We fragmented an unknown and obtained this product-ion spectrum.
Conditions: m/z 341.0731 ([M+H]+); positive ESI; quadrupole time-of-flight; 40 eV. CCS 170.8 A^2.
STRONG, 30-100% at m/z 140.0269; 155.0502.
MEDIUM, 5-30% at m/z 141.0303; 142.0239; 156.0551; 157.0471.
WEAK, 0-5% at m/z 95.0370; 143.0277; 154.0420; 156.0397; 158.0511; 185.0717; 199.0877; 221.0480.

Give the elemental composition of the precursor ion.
C15H18ClN2O3S+
Interpreted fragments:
154.0420 C8H9ClN+, 140.0269 C7H7ClN+
m/z 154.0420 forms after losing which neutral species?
C7H9NO3S
Formula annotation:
C15H17ClN2O3S
What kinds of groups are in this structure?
aniline nitrogen, sulfonamide, benzene ring, pyridine, aryl chloride
Compound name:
N-(2-chlorophenyl)-4-ethoxy-N-ethylpyridine-3-sulfonamide
Putative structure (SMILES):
CCOc1ccncc1S(=O)(=O)N(CC)c1ccccc1Cl
